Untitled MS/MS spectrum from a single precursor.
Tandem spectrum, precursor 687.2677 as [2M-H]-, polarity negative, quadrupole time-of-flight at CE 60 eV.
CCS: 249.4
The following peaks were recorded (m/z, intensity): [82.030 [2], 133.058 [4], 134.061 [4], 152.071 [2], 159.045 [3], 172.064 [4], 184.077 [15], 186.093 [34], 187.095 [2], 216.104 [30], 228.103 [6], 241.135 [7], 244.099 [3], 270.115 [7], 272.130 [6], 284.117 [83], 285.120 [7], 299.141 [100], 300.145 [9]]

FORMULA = C18H20N2O5
SMILES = Cc1cc(C2(NC(=O)c3cccc(CC(=O)O)c3)CCOCC2)on1
